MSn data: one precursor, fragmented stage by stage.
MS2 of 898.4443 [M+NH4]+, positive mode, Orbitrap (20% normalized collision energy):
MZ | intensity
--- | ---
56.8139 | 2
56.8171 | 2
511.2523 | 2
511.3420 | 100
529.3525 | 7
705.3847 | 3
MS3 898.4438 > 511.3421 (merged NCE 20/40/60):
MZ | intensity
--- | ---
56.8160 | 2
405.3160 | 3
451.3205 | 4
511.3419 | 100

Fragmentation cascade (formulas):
C44H68NO18+ -(C12H21NO13)-> C32H47O5+
Q: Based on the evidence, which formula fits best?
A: C44H64O18
Q: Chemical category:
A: Prenol lipids / Terpene glycosides
Q: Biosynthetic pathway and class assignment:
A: Terpenoids > Triterpenoids
Q: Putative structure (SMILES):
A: CC(=O)OC1CC(C)(C(=O)O)CC2C3=CC(=O)C4C5(C)CCC(OC6OC(C(=O)O)C(O)C(O)C6OC6OC(C(=O)O)C(O)C(O)C6O)C(C)(C)C5CCC4(C)C3(C)CCC12C
Q: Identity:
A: 22-Acetoxyglycyrrhizin
Q: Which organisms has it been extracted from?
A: Glycyrrhiza inflata, Glycyrrhiza uralensis, Glycyrrhiza glabra
